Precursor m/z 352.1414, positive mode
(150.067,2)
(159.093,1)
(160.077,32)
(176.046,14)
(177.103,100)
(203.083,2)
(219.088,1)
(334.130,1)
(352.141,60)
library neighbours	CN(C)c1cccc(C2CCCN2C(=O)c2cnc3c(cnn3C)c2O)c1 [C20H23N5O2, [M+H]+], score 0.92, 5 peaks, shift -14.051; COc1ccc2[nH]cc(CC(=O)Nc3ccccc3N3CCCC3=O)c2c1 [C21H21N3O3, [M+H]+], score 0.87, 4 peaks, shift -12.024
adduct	[M+H]+
formula	C18H17N5O3
fragments	177.103 C10H13N2O+, 176.046 C8H6N3O2+, 160.077 C10H10NO+
name	4-hydroxy-1-methyl-N-[2-(2-oxo-2,3-dihydro-1H-indol-1-yl)ethyl]-1H-pyrazolo[3,4-b]pyridine-5-carboxamide
smiles	Cn1ncc2c(O)c(C(=O)NCCN3C(=O)Cc4ccccc43)cnc21
instrument	Bruker timsTOF Pro 2
collision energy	20 eV
ccs	185.8
